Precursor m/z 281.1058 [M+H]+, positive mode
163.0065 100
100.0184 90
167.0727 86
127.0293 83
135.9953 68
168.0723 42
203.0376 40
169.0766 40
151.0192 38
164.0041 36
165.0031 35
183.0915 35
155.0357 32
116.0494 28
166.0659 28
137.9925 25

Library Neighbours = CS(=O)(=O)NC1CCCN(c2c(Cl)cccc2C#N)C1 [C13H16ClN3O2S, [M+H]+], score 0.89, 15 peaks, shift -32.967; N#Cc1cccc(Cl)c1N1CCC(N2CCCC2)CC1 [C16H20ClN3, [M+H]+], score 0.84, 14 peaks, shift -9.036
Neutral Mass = 280.0979
Candidate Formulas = C7H17ClN8S (-0.1 ppm), C14H17ClN2O2 (+2.4 ppm), C10H10F2N8 (-4.0 ppm), C12H13FN4O3 (+4.8 ppm), C7H13F5N4O2 (+9.5 ppm); 32 CHNOPSFCl formulas within 10 ppm
Formula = C14H17ClN2O2
Smiles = N#Cc1cccc(Cl)c1N1CCCC(OCCO)C1
Instrument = Bruker timsTOF Pro 2
Collision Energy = 60 eV
Ccs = 156.3
